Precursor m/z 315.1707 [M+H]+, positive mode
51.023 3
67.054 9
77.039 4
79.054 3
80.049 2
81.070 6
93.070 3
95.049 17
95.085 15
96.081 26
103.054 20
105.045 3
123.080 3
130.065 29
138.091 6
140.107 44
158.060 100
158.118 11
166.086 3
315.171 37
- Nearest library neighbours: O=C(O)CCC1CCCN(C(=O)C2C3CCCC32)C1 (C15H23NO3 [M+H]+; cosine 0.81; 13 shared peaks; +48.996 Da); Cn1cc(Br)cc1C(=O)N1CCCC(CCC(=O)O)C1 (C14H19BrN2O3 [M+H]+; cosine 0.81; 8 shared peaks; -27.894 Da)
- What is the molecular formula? C18H22N2O3
- Substructure-indicative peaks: 130.065 = indolylmethyl (quinolinium), 77.039 = phenyl
- Substructure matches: carboxylic acid; amide; benzene ring; indole; piperidine
- Propose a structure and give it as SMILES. Cc1[nH]c2ccccc2c1C(=O)N1CCCC(CCC(=O)O)C1
- Which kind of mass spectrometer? Orbitrap ID-X, MSn scans merged into one pseudo-MS2
- Energy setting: merged NCE 20/30/40/60
